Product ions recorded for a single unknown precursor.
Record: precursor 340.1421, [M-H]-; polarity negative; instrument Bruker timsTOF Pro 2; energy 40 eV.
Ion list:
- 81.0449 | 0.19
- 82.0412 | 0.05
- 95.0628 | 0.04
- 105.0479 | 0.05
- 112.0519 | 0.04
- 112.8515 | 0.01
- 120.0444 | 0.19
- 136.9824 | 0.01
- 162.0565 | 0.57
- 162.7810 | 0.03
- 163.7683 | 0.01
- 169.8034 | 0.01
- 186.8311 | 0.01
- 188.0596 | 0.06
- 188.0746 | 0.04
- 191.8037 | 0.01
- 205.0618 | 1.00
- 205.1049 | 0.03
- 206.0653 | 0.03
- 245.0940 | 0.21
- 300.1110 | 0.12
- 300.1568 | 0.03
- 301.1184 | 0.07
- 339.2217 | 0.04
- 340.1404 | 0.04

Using [M-H]-, the arithmetic 340.1421 + 1.0073 gives 341.1494 Da for M.
At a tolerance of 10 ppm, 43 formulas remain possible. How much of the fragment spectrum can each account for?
C17H19N5O3 +1.7 ppm, 87%
C11H20N9O2P +4.7 ppm, 88%
C10H24FN7OS2 +7.6 ppm, 83%
C10H24N5O6P +8.7 ppm, 83%
Rather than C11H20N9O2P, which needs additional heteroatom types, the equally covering C17H19N5O3 is selected (+1.7 ppm, RDBE 11).
Assigned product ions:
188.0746 C11H10NO2-, loss of C6H8N4O
162.0565 C9H8NO2-, loss of C8H10N4O
105.0479 C6H5N2-, loss of C11H13N3O3
82.0412 C3H4N3-, loss of C14H14N2O3
81.0449 C4H5N2-, loss of C13H13N3O3
For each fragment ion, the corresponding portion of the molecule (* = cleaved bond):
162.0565 *c1ccc2c(c1)N(C)C(=O)CO2
82.0412 *c1nnc(C)n1*
In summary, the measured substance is c1(C)nnc(CNC(=O)c2ccc3c(c2)N(C)C(=O)CO3)n1C1CC1, of composition C17H19N5O3.
